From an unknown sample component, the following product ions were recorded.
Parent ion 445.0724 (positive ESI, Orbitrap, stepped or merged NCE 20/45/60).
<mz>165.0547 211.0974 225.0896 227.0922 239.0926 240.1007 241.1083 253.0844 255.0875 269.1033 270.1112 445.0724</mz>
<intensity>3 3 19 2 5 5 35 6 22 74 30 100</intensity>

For [M+H]+ the neutral molecule weighs 445.0724 - 1.0073 = 444.0651.
Searched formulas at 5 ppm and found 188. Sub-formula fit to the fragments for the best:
C15H18Cl2N8O2S +0.2 ppm, 100%
C18H13FN6O5S -0.2 ppm, 100%
C20H17ClN4O4S -1.8 ppm, 100%
Coverage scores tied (C20H17ClN4O4S, C15H18Cl2N8O2S); formula set to C20H17ClN4O4S (-1.8 ppm, RDBE 14).
Diagnostic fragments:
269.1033 C14H13N4O2+, loss of C6H5ClO2S
255.0875 C13H11N4O2+, loss of C7H7ClO2S
241.1083 C13H13N4O+, loss of C7H5ClO3S
239.0926 C13H11N4O+, loss of C7H7ClO3S
Proposed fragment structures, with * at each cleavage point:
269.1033 *Nc1cc(-c2cn3nc(OC)ccc3n2)ccc1OC
Taken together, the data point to COc1ccc2nc(-c3ccc(OC)c(NS(=O)(=O)c4ccccc4Cl)c3)cn2n1 (C20H17ClN4O4S).
